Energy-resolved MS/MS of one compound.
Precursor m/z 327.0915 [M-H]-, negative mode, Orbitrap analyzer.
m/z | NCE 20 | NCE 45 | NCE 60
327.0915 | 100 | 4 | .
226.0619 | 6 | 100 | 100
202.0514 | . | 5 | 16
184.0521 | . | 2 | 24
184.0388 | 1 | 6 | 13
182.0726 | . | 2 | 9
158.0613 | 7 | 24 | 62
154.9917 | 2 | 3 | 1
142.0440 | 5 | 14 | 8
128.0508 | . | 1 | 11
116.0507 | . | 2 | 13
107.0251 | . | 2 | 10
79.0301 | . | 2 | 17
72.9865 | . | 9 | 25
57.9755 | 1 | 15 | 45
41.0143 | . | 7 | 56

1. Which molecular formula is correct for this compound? C16H16N4O2S
2. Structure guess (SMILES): Cc1onc(-c2ccccc2)c1C(=O)Nc1nnc(C(C)C)s1
